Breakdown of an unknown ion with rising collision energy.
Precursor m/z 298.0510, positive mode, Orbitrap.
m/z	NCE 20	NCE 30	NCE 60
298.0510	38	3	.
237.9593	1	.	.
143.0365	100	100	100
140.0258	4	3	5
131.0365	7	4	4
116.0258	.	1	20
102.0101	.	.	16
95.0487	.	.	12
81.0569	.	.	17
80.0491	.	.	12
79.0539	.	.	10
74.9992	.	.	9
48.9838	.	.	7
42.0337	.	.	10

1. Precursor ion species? [M+H]+
2. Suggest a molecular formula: C13H13Cl2N3O
3. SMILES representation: Cc1nn(CC(=O)Nc2ccccc2Cl)c(C)c1Cl
